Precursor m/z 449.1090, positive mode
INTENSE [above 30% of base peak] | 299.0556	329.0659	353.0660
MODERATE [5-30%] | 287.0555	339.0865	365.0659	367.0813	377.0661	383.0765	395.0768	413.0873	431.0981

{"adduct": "[M+H]+", "formula": "C21H20O11", "class": "Flavonoids / Flavonoid glycosides", "np_class": "Shikimates and Phenylpropanoids / Flavonoids / Flavones", "name": "Orientin", "smiles": "O=c1cc(-c2ccc(O)c(O)c2)oc2c(C3OC(CO)C(O)C(O)C3O)c(O)cc(O)c12", "reported_from": "Passiflora incarnata, Vitex polygama and others", "instrument": "Orbitrap ID-X", "collision_energy": "NCE 30"}
